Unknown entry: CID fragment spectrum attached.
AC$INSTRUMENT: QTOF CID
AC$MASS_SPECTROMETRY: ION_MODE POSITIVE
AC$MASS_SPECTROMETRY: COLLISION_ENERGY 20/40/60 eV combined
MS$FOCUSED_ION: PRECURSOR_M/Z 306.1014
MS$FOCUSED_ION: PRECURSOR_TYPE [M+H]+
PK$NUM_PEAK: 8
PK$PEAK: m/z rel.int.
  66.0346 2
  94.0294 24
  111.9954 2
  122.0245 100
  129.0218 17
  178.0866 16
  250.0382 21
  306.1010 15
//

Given [M+H]+, one obtains M = 306.1014 - 1.0073 = 305.0941 Da.
Of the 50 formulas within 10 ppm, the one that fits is C15H16ClN3O2 (+3.3 ppm, RDBE 9).
What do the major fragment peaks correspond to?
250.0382 C11H9ClN3O2+, loss of butene (C4H8)
178.0866 C10H12NO2+, loss of C5H5ClN2
129.0218 C5H6ClN2+, loss of C10H11NO2
122.0245 C6H4NO2+, loss of C9H13ClN2
94.0294 C5H4NO+, loss of C10H13ClN2O
Matched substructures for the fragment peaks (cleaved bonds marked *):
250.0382 *Oc1ncccc1C(=O)Nc1ncccc1Cl
178.0866 *C(=O)c1cccnc1OCC(C)C
129.0218 *Nc1ncccc1Cl
122.0245 *Oc1ncccc1C(*)=O
Hence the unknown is CC(C)COc1ncccc1C(=O)Nc1ncccc1Cl, corresponding to C15H16ClN3O2.
